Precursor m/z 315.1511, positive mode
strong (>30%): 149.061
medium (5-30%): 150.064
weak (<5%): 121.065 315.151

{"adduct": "[M+H]+", "neutral_mass": "314.1431", "formula": "C18H19FN2O2", "precursor_ion": "C18H20FN2O2+", "fragments": "149.061 C9H9O2+", "smiles": "COCc1cccc(C(=O)N2CCN(C)c3cc(F)ccc32)c1", "instrument": "Bruker timsTOF Pro 2", "collision_energy": "20 eV", "ccs": "171.3"}
